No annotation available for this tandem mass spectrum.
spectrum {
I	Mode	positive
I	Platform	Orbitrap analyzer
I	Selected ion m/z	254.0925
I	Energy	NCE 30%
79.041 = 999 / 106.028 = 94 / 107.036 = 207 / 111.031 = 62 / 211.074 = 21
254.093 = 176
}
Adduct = [M+H]+
Formula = C14H11N3O2
Smiles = COc1ccccc1-c1noc(-c2ccncc2)n1
